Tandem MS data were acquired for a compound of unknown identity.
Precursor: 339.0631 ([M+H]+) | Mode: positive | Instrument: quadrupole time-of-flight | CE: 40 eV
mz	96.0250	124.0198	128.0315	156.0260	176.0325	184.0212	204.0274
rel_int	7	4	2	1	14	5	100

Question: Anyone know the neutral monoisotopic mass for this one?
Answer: 338.0548
Question: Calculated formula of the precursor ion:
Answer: C12H14F3N2O4S+
Question: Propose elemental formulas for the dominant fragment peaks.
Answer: 176.0325 C7H5F3NO+
Question: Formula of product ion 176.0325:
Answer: C7H5F3NO+
Question: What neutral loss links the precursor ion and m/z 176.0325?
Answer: C5H9NO3S
Question: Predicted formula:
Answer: C12H13F3N2O4S
Question: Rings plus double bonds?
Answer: 6
Question: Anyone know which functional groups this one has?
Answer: amide; pyridine; trifluoromethyl
Question: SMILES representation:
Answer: n1cccc(C(=O)NC2CCS(=O)(=O)C2)c1OCC(F)(F)F
